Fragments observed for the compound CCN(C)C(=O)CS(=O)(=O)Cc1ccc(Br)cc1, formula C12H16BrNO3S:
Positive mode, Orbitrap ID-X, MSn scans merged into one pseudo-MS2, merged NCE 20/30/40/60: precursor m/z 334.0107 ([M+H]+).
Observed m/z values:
mz,intensity,formula
168.9648,100,C7H6Br+
90.0464,44,C7H6+
89.0386,42,C7H5+
63.0230,8,
64.0308,2,
